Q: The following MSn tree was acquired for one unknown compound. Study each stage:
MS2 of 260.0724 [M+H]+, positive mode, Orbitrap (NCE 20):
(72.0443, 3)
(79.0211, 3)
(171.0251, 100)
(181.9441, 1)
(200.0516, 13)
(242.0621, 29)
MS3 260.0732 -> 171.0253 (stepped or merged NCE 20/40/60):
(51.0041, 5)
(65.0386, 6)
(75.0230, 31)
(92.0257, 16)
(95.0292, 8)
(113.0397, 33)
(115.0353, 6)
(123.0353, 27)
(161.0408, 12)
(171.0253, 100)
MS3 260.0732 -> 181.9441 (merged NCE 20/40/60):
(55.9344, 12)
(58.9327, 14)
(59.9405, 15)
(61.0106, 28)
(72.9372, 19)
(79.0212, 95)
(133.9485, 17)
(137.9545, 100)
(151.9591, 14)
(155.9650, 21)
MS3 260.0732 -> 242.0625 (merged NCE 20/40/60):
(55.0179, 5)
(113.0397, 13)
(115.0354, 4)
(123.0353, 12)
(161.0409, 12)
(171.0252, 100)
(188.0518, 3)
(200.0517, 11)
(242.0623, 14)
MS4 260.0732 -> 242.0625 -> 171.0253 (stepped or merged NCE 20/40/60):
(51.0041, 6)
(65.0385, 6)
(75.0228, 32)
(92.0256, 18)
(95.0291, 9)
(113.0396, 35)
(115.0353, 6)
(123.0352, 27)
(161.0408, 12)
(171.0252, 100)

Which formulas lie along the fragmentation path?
C11H12F2NO4+ -(C3H7NO2)-> C8H5F2O2+
C11H12F2NO4+ -(H2O)-> C11H10F2NO3+ -(C3H5NO)-> C8H5F2O2+
{"formula": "C11H11F2NO4", "smiles": "O=C(O)CCNC(=O)c1cccc(OC(F)F)c1"}
